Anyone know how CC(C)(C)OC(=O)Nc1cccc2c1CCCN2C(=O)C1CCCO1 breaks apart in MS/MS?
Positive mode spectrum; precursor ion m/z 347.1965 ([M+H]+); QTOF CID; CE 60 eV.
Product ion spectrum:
71.0498 <311> = C4H7O+ | 121.0765 <509> | 130.0657 <273> = C9H8N+ | 132.0775 <262> | 145.0772 <162> = C9H9N2+ | 147.0557 <562> | 147.0923 <108> = C9H11N2+ | 149.1077 <273> = C9H13N2+ | 157.0776 <153> = C10H9N2+ | 159.0557 <113> = C9H7N2O+ | 159.0920 <228> = C10H11N2+ | 165.0666 <263> | 171.0923 <106> = C11H11N2+ | 173.0716 <332> = C10H9N2O+ | 173.1073 <161> = C11H13N2+ | 175.0871 <135> = C10H11N2O+ | 185.0717 <121> = C11H9N2O+ | 187.0869 <999> = C11H11N2O+ | 199.0873 <99> = C12H11N2O+ | 201.1028 <119> = C12H13N2O+
